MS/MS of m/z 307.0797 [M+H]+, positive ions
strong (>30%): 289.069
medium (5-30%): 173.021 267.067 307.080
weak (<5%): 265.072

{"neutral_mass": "306.0728", "formula": "C14H9F3N4O", "precursor_ion": "C14H10F3N4O+", "smiles": "O=C(Nc1cccn2ncnc12)c1ccccc1C(F)(F)F", "name": "N-{[1,2,4]TRIAZOLO[1,5-A]PYRIDIN-8-YL}-2-(TRIFLUOROMETHYL)BENZAMIDE", "instrument": "Orbitrap ID-X", "collision_energy": "30% (normalized)"}
